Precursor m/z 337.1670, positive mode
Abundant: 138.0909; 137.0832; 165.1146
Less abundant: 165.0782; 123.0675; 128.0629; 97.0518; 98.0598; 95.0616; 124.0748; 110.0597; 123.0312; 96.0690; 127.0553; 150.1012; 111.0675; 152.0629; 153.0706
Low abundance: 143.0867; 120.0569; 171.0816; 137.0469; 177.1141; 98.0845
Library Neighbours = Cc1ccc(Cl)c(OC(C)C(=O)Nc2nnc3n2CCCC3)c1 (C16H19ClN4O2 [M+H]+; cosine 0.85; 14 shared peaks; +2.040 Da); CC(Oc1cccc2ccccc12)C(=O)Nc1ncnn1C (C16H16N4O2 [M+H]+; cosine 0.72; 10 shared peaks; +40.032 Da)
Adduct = [M+H]+
Candidate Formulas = C13H26Cl2N6 (+0.4 ppm), C18H25ClN2O2 (-2.2 ppm), C19H20N4O2 (+3.3 ppm), C13H22F2N4O4 (-3.5 ppm), C14H21ClN8 (+5.8 ppm); 41 CHNOPSFCl formulas within 10 ppm
Formula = C19H20N4O2
Smiles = CC(Oc1cccc2ccccc12)C(=O)Nc1nnc2n1CCCC2
Instrument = Bruker timsTOF Pro 2
Collision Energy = 60 eV
Ccs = 175.7
